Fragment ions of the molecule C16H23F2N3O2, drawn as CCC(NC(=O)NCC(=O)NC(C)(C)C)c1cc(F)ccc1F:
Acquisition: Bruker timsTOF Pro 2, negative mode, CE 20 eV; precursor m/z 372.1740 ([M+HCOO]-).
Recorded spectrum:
> 30 % at m/z 129.104 [C6H13N2O-] 326.170 [C16H22F2N3O2-].
5–30 % at m/z 263.156 306.163.
≤ 5 % at m/z 372.172.
CCS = 186.6
